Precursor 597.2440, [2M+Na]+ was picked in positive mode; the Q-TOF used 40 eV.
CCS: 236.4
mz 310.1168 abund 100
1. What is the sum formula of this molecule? C15H17N3O3
2. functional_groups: amide, methoxy, benzene ring
3. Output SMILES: COc1ccccc1NC(=O)CCn1nc(C)ccc1=O
